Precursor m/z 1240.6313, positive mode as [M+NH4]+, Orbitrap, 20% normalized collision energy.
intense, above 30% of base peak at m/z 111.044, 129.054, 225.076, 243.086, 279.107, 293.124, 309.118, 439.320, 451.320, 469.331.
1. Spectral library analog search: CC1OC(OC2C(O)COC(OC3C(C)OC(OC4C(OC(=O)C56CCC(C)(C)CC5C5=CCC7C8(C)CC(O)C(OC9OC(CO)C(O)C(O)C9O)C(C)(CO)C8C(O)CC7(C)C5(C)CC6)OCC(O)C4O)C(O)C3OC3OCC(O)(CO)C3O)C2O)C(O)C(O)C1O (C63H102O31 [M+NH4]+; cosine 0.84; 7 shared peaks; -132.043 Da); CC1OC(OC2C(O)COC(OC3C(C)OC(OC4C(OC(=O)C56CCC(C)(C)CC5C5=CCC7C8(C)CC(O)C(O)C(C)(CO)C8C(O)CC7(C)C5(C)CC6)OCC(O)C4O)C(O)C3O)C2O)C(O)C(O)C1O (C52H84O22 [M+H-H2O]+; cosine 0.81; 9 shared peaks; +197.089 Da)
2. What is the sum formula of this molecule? C58H94O27
3. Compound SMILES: CC1OC(OC2C(O)COC(OC3C(C)OC(OC4C(OC(=O)C56CCC(C)(C)CC5C5=CCC7C8(C)CC(O)C(OC9OC(CO)C(O)C(O)C9O)C(C)(CO)C8C(O)CC7(C)C5(C)CC6)OCC(O)C4O)C(O)C3O)C2O)C(O)C(O)C1O
4. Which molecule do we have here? Mi-saponin A
5. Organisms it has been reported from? Madhuca longifolia, Mimusops elengi, Argania spinosa, among others
